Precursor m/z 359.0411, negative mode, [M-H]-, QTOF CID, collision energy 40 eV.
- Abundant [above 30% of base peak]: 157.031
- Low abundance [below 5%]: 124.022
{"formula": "C13H17ClN4O2S2", "smiles": "n1nc(O)n(CCC)c1SCC(=O)N(C)Cc1ccc(Cl)s1"}
